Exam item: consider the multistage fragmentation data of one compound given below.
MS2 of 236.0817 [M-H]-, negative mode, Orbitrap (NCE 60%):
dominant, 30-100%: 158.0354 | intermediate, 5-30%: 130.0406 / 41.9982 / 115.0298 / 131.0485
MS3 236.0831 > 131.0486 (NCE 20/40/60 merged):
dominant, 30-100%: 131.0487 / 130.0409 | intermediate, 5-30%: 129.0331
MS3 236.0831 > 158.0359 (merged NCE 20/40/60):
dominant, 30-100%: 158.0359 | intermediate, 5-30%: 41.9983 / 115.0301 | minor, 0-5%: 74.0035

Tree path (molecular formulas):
C14H10N3O- -(C7H5O)-> C7H5N3-
C14H10N3O- -(C6H6)-> C8H4N3O-
Neutral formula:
C14H11N3O
Into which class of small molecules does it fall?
Organoheterocyclic compounds > Pyrrolopyridines
Structure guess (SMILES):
O=C(Nc1cc2cc[nH]c2cn1)c1ccccc1
Compound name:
OAC1
